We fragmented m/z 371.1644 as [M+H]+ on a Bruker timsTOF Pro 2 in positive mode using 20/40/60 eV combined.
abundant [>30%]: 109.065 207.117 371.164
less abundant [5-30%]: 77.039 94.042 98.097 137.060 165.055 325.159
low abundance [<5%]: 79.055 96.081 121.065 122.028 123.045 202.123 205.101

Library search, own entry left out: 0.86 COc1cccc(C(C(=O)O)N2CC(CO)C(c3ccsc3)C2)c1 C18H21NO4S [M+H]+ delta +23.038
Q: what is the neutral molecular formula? C17H26N2O5S
Main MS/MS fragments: 165.055 C9H9O3+; 109.065 C7H9O+; 94.042 C6H6O+
Which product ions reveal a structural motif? 77.039 = phenyl
Proposed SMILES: COc1cccc(C(C(=O)O)N2CCCC(CN(C)S(C)(=O)=O)C2)c1
